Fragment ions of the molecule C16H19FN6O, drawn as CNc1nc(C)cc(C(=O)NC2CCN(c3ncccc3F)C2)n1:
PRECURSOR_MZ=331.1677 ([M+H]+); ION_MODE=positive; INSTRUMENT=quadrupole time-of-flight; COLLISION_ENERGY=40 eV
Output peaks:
+++ over 30% at m/z 122.072 125.052 165.083.
++ 5 to 30% at m/z 95.061 96.025 113.051 123.036 136.056 137.052 145.077 150.059 163.067.
+ up to 5% at m/z 81.046 124.088 148.056 149.083 207.124 208.089 219.124 285.126.
CCS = 180.3
